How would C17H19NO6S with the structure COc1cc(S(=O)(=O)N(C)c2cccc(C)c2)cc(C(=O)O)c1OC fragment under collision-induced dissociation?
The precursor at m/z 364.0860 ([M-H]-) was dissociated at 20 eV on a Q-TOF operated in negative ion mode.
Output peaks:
Strong (>30%): m/z 120.082, 171.013, 184.044, 226.124, 290.088
Medium (5-30%): m/z 141.002, 170.005, 196.113, 201.023, 320.097
Weak (<5%): m/z 122.037, 186.001, 260.076
CCS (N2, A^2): 182.1
